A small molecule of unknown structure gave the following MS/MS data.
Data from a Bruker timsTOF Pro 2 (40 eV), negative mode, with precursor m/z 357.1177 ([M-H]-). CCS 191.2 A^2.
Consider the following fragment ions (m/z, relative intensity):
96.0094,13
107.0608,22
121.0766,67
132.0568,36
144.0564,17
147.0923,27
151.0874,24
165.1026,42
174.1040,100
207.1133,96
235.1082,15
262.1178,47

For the [M-H]- case the neutral comes to 357.1177 + 1.0073 = 358.1250 Da.
Elemental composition C15H17F3N4O3 (-0.8 ppm, RDBE 8), picked from 93 formulas within 10 ppm.
My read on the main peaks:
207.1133 C11H15N2O2-, loss of C4HF3N2O
174.1040 C10H12N3-, loss of C5H4F3NO3
165.1026 C9H13N2O-, loss of C6H3F3N2O2
132.0568 C7H6N3-, loss of C8H10F3NO3
121.0766 C7H9N2-, loss of C8H7F3N2O3
Suggested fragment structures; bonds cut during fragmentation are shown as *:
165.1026 *c1c2c(nn1C)C(C)OC(C)C2
Taken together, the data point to c1(CNC(=O)c2c3c(nn2C)C(C)OC(C)C3)cc(C(F)(F)F)no1 (C15H17F3N4O3).
